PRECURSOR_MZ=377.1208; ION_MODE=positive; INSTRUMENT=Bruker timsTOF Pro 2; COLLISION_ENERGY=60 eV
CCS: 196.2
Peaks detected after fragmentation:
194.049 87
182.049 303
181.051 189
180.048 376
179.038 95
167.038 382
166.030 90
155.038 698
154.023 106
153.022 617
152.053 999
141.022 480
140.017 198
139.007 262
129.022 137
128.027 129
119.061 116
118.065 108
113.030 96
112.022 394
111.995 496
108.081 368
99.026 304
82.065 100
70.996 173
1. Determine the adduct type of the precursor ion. [M+H]+
2. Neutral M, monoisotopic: 376.1125
3. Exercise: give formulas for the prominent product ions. 155.038 C7H8ClN2+; 153.022 C7H6ClN2+; 152.053 C8H10NS+
4. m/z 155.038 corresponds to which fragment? C7H8ClN2+
5. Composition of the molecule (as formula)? C18H21ClN4OS
6. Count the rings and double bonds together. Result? 10
7. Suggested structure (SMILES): Cc1nc(CC2CC2)sc1C(=O)N1CCN(c2ncccc2Cl)CC1
8. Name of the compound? 1-(3-chloropyridin-2-yl)-4-[2-(cyclopropylmethyl)-4-methyl-1,3-thiazole-5-carbonyl]piperazine
